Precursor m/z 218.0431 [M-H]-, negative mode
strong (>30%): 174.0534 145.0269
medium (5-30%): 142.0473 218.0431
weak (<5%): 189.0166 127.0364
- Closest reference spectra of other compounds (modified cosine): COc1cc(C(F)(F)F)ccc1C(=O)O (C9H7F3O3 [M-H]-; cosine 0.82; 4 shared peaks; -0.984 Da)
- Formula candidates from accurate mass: C7H5N7O2 (-0.4 ppm), C9H8F3NO2 (-1.5 ppm), C7H13N3OS2 (+1.7 ppm); 4 CHNOPSFCl formulas within 5 ppm
- So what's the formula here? C9H8F3NO2
- Main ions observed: 174.0534 C8H7F3N-, 145.0269 C7H4F3-, 142.0473 C7H6F2N-
- Anyone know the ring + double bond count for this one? 5
- Resolved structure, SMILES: O=C(O)CNc1cccc(C(F)(F)F)c1
- MS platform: Orbitrap ID-X
- Energy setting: 30% (normalized)
